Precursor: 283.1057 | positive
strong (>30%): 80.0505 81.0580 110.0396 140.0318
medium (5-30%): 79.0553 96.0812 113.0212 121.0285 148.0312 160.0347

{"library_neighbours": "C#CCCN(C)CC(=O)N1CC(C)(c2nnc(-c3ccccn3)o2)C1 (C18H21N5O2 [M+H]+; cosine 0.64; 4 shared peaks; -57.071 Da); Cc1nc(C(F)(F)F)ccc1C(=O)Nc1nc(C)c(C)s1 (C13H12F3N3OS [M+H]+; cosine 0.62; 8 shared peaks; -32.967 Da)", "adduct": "[M+H-NH3]+", "formula": "C14H16F3N3O", "smiles": "NC1CC12CC(NC(=O)Cc1cccc(C(F)(F)F)n1)C2", "name": "N-{1-aminospiro[2.3]hexan-5-yl}-2-[6-(trifluoromethyl)pyridin-2-yl]acetamide", "instrument": "Bruker timsTOF Pro 2", "collision_energy": "60 eV", "ccs": "156.6"}
